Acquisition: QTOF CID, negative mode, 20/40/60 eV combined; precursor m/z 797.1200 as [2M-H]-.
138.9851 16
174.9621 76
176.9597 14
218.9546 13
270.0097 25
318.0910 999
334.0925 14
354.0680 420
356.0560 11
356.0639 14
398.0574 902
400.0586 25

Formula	C16H18ClN3O5S
